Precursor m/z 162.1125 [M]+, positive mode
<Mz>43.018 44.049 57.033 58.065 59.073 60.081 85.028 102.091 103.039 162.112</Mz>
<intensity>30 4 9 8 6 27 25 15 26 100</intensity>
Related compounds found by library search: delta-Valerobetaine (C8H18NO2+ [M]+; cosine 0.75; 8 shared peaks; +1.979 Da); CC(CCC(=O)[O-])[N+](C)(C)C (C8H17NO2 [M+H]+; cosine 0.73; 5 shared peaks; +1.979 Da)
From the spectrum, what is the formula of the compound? C7H16NO3+
Which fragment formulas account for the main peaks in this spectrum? 103.039 C4H7O3+, 102.091 C5H12NO+, 85.028 C4H5O2+, 60.081 C3H10N+, 59.073 C3H9N+, 58.065 C3H8N+, 57.033 C3H5O+, 43.018 C2H3O+
Can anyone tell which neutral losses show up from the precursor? C3H9N (trimethylamine) to 103.039; C2H4O2 (acetic acid) to 102.091
From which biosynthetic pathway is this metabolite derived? Fatty acids > Fatty esters
Which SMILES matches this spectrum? C[N+](C)(C)CC(O)CC(=O)O
Identified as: L-carnitine
MS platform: Orbitrap ID-X
CE: stepped or merged NCE 20/45/60
